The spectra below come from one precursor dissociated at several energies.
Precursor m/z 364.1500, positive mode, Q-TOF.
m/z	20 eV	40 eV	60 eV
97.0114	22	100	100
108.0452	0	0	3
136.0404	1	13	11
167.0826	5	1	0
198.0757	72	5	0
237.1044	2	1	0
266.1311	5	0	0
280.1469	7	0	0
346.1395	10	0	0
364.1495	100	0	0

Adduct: [M+H]+
Formula: C18H22FN3O2S
Smiles: Cc1ccc(C(=O)N(C)CC2CC(F)CN2Cc2cccs2)c(=O)[nH]1
